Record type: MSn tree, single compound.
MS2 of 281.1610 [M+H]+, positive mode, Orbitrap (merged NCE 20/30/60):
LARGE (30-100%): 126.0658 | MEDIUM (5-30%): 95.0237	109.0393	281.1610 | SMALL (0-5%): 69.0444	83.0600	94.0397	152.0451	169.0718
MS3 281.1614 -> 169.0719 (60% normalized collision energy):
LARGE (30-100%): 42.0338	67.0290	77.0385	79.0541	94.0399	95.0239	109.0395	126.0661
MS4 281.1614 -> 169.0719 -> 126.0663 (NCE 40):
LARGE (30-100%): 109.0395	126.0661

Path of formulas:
C13H21N4O3+ -(C7H12O)-> C6H9N4O2+ -(CHNO)-> C5H8N3O+
Question: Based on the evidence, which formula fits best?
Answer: C13H20N4O3
Question: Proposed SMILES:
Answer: COc1nccc(NC(=O)NC2CCOC(C)(C)C2)n1
